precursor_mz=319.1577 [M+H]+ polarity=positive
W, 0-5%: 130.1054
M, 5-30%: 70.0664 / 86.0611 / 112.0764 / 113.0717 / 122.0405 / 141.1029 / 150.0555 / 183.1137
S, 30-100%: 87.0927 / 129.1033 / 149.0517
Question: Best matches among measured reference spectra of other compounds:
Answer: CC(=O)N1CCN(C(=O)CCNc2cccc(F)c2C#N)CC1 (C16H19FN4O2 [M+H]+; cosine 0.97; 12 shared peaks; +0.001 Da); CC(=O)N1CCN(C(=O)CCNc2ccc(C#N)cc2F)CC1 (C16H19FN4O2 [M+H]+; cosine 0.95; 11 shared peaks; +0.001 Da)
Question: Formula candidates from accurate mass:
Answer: C10H21F3N4O4 (-3.4 ppm), C16H19FN4O2 (+3.8 ppm), C13H23ClF4N2 (+5.8 ppm), C13H23FN4O2S (-6.8 ppm), C19H18N4O (+7.4 ppm); 36 CHNOPSFCl formulas within 10 ppm
Question: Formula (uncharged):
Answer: C16H19FN4O2
Question: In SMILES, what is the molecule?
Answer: CC(=O)N1CCN(C(=O)CCNc2ccc(F)cc2C#N)CC1
Question: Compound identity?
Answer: 2-{[3-(4-acetylpiperazin-1-yl)-3-oxopropyl]amino}-5-fluorobenzonitrile
Question: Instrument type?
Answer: Bruker timsTOF Pro 2
Question: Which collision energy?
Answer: 40 eV
